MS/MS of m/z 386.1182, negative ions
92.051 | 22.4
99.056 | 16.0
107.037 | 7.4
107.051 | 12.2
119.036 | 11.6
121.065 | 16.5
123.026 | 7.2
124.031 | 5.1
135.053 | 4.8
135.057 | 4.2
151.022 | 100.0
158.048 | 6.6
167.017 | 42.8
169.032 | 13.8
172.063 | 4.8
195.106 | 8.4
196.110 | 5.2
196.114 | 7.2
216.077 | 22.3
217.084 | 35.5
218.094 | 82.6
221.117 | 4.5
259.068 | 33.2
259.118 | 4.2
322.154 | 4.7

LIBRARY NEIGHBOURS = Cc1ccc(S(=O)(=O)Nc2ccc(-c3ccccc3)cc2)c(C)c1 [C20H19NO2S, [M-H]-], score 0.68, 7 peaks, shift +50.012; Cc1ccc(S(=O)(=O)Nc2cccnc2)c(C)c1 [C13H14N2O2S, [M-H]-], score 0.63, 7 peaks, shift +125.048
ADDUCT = [M-H]-
NEUTRAL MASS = 387.1253
FORMULA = C19H21N3O4S
FRAGMENTS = 218.094 C11H12N3O2-; 167.017 C8H7O2S-; 151.022 C8H7OS-
SMILES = Cc1ccc(C)c(S(=O)(=O)Nc2ccc(C(=O)N3CCNC(=O)C3)cc2)c1
INSTRUMENT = Bruker timsTOF Pro 2
COLLISION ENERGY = 60 eV
CCS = 196.3
